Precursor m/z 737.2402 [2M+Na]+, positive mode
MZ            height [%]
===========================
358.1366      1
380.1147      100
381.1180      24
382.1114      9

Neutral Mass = 357.1259
Formula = C17H19N5O2S
Instrument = Bruker timsTOF Pro 2
Collision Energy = 20 eV
Ccs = 253.7
